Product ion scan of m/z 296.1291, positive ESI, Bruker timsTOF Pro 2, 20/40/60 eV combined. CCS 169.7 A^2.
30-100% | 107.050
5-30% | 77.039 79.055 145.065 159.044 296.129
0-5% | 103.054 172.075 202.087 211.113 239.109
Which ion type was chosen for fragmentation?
[M+H]+
Formulas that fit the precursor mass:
C9H19FN5O3P (+2.9 ppm), C18H17NO3 (+3.3 ppm), C13H23F2NS2 (-7.4 ppm), C13H17F4NO2 (+7.7 ppm); 26 CHNOPSFCl formulas within 10 ppm
MolecularFormula:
C18H17NO3
Q: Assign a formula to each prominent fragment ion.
159.044 C10H7O2+; 107.050 C7H7O+; 79.055 C6H7+; 77.039 C6H5+
Putative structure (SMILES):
Cc1c(C(=O)N(C)Cc2cccc(O)c2)oc2ccccc12
